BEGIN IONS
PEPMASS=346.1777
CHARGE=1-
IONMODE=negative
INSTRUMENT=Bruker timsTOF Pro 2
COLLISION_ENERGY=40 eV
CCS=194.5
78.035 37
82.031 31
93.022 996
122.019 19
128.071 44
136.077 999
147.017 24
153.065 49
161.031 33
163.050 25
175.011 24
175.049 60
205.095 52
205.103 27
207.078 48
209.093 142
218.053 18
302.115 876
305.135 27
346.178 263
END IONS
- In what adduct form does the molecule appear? [M-H]-
- Empirical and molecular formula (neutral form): C18H25N3O4
- For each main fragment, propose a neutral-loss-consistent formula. 209.093 C10H13N2O3-, 136.077 C8H10NO-, 93.022 C5H3NO-
- Unsaturation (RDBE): 8
- Functional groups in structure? amide; lactam; pyridine
- Structure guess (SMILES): CC(C)Oc1cncc(C(=O)NC2CCN(C3CCOCC3)C2=O)c1
